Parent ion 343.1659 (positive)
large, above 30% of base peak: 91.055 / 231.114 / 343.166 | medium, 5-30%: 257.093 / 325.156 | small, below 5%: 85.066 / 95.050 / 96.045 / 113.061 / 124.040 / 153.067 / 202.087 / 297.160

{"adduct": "[M+H]+", "neutral_mass": "342.1580", "formula": "C19H22N2O4", "fragments": "325.156 C19H21N2O3+, 257.093 C14H13N2O3+, 231.114 C13H15N2O2+, 153.067 C7H9N2O2+, 91.055 C7H7+", "diagnostic_ions": "91.055 = benzyl/tropylium", "rdbe": "10", "smiles": "O=C1C2CN(C(=O)C3(CO)CCC3)CC2C(=O)N1Cc1ccccc1", "instrument": "Bruker timsTOF Pro 2", "collision_energy": "stepped 20/40/60 eV", "ccs": "171.6"}
